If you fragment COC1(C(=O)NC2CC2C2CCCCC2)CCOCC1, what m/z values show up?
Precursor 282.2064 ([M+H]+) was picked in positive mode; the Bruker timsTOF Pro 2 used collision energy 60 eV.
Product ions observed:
s above 30% of base peak | 79.0553 81.0711 85.0654 98.0607
m 5-30% | 67.0553 77.0395 83.0501 115.0763
w below 5% | 70.0667 83.0873 93.0704 95.0854 97.0657
Collision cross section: 173.5
